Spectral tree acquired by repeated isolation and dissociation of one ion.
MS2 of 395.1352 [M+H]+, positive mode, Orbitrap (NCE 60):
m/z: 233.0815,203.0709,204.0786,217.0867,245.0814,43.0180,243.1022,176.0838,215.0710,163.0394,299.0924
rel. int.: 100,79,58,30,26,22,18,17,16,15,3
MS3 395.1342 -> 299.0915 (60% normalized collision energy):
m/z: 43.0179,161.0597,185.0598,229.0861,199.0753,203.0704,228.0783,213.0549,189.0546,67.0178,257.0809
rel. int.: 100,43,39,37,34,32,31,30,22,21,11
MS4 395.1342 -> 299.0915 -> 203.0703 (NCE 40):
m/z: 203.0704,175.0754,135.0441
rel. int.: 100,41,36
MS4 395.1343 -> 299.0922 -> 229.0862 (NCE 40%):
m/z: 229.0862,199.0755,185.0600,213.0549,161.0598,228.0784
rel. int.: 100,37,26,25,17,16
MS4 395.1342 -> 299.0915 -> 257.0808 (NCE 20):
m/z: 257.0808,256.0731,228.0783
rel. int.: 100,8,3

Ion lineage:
C19H23O9+ -(C2H8O4)-> C17H15O5+ -(C5H4O2)-> C12H11O3+
C19H23O9+ -(C2H8O4)-> C17H15O5+ -(C3H2O2)-> C14H13O3+
C19H23O9+ -(C2H8O4)-> C17H15O5+ -(C2H2O)-> C15H13O4+
Question: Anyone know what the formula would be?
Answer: C19H22O9
Question: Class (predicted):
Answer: Organic oxygen compounds > Organooxygen compounds > Carbohydrates and carbohydrate conjugates
Question: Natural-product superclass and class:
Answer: Polyketides / Chromanes / Chromones
Question: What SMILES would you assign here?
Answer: CC(=O)Cc1cc(=O)c2c(C)cc(O)c(C3OC(CO)C(O)C(O)C3O)c2o1
Question: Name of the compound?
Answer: Aloeresin B
Question: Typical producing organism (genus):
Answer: Aloe
